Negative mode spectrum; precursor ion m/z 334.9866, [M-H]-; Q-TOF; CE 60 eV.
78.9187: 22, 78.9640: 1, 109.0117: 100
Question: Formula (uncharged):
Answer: C14H13BrN2OS
Question: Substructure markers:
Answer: 78.9187 = bromide
Question: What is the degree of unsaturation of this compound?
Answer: 9
Question: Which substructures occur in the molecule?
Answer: amide, thioether, benzene ring, pyridine, aryl bromide
Question: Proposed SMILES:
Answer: O=C(NCCSc1ccccc1)c1ccncc1Br
